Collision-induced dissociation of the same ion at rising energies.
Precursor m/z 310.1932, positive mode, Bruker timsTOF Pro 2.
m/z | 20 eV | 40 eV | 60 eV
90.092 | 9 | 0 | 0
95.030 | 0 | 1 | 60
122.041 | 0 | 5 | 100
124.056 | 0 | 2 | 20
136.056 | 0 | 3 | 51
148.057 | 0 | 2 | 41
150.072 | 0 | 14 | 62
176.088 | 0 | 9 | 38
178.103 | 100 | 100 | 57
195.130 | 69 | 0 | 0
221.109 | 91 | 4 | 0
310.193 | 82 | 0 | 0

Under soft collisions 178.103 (C11H13FN+) leads; under hard collisions 122.041 (C7H5FN+) leads.
{"adduct": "[M+H]+", "formula": "C16H24FN3O2", "smiles": "CCC(CO)NC(=O)NC1CCCN(c2cccc(F)c2)C1"}
